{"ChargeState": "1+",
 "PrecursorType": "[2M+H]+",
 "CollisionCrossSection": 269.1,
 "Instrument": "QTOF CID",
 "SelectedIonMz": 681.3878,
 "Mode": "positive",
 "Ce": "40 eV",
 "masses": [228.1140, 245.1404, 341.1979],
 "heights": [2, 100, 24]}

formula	C19H24N4O2
fragments	341.1979 C19H25N4O2+; 245.1404 C13H17N4O+
smiles	Cc1nc(C(=O)NC2C=CC(CO)C2)nn1-c1ccccc1C(C)C
